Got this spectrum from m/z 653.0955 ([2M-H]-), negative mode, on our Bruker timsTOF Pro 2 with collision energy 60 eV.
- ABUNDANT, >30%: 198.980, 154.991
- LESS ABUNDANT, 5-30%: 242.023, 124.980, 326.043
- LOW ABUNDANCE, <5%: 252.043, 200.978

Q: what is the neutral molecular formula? C14H14ClNO6
Looking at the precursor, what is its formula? C28H27Cl2N2O12-
Exercise: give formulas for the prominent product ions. 326.043 C14H13ClNO6-, 242.023 C10H9ClNO4-, 154.991 C7H4ClO2-, 124.980 C6H2ClO-
Structural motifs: carboxylic acid, amide, benzene ring, morpholine, aryl chloride
In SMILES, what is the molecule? C1Oc2cc(C(=O)N3CCOC(CC(=O)O)C3)cc(Cl)c2O1
